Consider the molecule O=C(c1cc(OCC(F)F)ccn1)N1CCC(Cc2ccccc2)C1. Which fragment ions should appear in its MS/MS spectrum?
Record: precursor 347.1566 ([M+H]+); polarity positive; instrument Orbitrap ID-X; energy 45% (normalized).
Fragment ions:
91.0543 101
117.0700 51
145.1014 48
176.0521 999
204.0471 135
215.0632 54
347.1571 27
